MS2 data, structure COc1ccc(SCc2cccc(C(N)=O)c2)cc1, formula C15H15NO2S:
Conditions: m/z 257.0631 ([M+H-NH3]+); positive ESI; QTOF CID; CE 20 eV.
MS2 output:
strong (>30%): 118.0425 [C8H6O+] 257.0632 [C15H13O2S+] 90.0472 [C7H6+] 185.0979
medium (5-30%): 165.0703 214.0475 [C13H10OS+]
